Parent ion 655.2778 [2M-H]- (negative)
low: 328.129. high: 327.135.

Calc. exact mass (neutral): 328.1423. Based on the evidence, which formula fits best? C18H20N2O4. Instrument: Bruker timsTOF Pro 2. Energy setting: 20 eV. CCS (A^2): 250.3.
